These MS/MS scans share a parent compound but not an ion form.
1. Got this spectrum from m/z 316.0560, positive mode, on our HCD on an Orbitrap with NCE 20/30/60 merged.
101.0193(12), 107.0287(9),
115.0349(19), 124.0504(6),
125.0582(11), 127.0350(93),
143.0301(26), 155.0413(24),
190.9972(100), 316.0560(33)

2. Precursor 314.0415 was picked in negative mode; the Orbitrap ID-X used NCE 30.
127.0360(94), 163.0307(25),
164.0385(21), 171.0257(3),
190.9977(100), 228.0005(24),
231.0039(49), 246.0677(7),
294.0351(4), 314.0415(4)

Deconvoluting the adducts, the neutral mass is 315.0487 from 316.0560 as [M+H]+; 315.0488 from 314.0415 as [M-H]-.
1. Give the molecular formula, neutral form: C12H11F2N3O3S
2. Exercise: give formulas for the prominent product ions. from the [M+H]+ precursor, 190.9972 C7H5F2O2S+; 127.0350 C7H5F2+; 125.0582 C5H7N3O+; 115.0349 C6H5F2+; 107.0287 C7H4F+
3. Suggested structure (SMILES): Cc1cc(F)c(S(=O)(=O)Nc2nnc(C3CC3)o2)cc1F
